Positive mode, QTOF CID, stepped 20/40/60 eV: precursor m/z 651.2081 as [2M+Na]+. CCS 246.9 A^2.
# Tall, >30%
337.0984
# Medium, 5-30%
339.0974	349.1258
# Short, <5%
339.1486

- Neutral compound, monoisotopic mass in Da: 314.1089
- Which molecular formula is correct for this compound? C17H18N2O2S
